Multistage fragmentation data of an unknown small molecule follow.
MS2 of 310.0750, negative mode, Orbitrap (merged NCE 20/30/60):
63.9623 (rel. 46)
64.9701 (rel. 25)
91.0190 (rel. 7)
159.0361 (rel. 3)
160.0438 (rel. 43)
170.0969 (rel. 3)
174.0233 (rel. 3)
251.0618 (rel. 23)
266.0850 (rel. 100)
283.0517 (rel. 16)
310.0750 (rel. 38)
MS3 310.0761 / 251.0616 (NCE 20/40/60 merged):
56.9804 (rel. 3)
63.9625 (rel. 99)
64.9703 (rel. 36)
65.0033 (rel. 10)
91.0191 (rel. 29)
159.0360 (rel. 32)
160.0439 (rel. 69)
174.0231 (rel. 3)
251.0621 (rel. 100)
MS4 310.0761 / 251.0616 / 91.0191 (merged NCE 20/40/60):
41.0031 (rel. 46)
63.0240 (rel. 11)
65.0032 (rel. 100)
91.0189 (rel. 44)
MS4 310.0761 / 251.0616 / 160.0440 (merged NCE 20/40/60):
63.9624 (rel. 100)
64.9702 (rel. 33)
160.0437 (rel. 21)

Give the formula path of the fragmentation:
C14H16NO5S-, minus C2H3O2 gives C12H13NO3S-, minus C6H10NO2S gives C6H3O-
C14H16NO5S-, minus C2H3O2 gives C12H13NO3S-, minus C6H3O gives C6H10NO2S-
Adduct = [M-H]-
Formula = C14H17NO5S
Smiles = COc1cc(C(=O)O)ccc1S(=O)(=O)NC1CC=CCC1
